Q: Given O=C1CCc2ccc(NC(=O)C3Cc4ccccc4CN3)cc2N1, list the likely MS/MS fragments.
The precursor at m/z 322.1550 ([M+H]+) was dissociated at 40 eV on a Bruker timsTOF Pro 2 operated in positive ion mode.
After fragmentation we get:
peaks = [(132.082, 100, "C9H10N+"), (130.066, 40, "C9H8N+"), (117.058, 6, "C8H7N+"), (115.055, 5, "C9H7+"), (105.070, 2, "C8H9+")]
Collision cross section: 188.0
